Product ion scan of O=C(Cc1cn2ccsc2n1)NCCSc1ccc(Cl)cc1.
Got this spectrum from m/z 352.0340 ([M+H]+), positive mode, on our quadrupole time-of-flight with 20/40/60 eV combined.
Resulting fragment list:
Dominant, 30-100%: m/z 137.0173 142.9722 352.0346
Intermediate, 5-30%: m/z 108.0035 111.0018 136.0348 165.0124 171.0037 208.0547
Minor, 0-5%: m/z 135.0269 164.0049
Collision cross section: 171.3
